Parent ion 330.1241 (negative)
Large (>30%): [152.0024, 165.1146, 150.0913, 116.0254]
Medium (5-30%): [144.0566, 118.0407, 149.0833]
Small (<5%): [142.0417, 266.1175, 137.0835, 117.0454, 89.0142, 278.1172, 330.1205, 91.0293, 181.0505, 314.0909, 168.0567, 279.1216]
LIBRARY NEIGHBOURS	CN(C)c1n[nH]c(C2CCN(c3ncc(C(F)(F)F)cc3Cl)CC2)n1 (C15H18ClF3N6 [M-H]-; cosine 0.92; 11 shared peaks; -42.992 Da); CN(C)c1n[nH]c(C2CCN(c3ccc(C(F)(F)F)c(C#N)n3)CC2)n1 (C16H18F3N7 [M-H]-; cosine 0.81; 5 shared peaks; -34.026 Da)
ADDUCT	[M-H]-
FORMULA	C15H18ClN7
PRECURSOR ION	C15H17ClN7-
FRAGMENTS	165.1146 C8H13N4-, 152.0024 C6H3ClN3-, 150.0913 C7H10N4-, 144.0566 C8H6N3-, 116.0254 C6H2N3-
SMILES	CN(C)c1n[nH]c(C2CCN(c3ncc(C#N)cc3Cl)CC2)n1
INSTRUMENT	Bruker timsTOF Pro 2
COLLISION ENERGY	40 eV
CCS	183.7
